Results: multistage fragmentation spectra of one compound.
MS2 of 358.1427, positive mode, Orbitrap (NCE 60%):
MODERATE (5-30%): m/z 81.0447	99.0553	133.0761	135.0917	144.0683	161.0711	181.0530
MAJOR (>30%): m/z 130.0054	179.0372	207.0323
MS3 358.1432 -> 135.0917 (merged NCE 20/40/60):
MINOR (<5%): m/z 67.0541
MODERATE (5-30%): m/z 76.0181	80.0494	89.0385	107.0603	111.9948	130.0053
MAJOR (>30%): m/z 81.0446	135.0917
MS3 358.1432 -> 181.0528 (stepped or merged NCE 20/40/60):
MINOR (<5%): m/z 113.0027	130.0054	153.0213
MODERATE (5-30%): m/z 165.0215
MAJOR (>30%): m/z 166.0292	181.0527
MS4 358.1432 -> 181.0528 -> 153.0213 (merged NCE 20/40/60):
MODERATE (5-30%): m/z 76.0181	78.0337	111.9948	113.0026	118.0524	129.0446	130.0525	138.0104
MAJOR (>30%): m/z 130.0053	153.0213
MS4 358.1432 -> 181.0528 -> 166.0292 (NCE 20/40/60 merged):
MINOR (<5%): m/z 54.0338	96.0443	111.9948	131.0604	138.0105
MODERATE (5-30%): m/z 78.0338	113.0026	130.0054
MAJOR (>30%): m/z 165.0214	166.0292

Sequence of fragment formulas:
C18H21ClN5O+ -(C10H10ClN3O)-> C8H11N2+
C18H21ClN5O+ -(C9H11N3O)-> C9H10ClN2+ -(C2H4)-> C7H6ClN2+
C18H21ClN5O+ -(C9H11N3O)-> C9H10ClN2+ -(CH3)-> C8H7ClN2+
Q: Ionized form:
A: [M+H]+
Q: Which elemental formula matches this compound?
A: C18H20ClN5O
Q: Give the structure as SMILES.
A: c1cn[nH]c1C1CCCN(C(=O)c2c(CC)nc3ccc(Cl)cn23)C1
Q: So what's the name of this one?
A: 1-{6-chloro-2-ethylimidazo[1,2-a]pyridine-3-carbonyl}-3-(1H-pyrazol-5-yl)piperidine
